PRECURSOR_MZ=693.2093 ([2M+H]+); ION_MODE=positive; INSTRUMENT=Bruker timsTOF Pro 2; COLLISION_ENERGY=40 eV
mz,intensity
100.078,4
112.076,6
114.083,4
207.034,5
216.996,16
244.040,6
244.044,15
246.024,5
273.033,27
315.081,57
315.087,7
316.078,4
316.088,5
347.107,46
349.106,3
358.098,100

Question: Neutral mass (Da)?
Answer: 346.0999
Question: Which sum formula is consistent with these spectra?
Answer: C14H19FN2O5S
Question: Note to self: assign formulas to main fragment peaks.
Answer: 112.076 C6H10NO+, 100.078 C5H10NO+
Question: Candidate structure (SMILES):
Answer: C(C)(C)NC(=O)CN(C)S(=O)(=O)c1cc(F)ccc1C(=O)OC
